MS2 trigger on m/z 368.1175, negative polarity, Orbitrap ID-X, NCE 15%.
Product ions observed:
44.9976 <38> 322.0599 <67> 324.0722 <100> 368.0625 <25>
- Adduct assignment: [M+Cl]-
- Uncharged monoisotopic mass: 333.1477
- Formula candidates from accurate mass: C11H21FN7O2P (+0.8 ppm), C20H19N3O2 (+1.1 ppm), C18H24NO3P (-3.8 ppm), C10H20FN9OS (-4.4 ppm); 24 CHNOPSFCl formulas within 5 ppm
- So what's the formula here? C20H19N3O2
- Groups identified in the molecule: amide; benzene ring; pyrimidine
- Identify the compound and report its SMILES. c1cccc(-c2cc(=O)n(CC(=O)NC(C)c3ccccc3)cn2)c1
